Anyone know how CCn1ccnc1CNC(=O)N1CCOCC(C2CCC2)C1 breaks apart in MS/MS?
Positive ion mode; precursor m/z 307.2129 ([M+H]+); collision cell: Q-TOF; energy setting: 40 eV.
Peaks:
| m/z (Th) | INTENSITY | label |
| :--- | :--- | :--- |
| 109.076 | 100 | C6H9N2+ |
| 152.082 | 43 | C7H10N3O+ |
| 81.045 | 7 | C4H5N2+ |
| 156.139 | 5 | C9H18NO+ |
| 95.086 | 2 | C7H11+ |
Collision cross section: 175.9
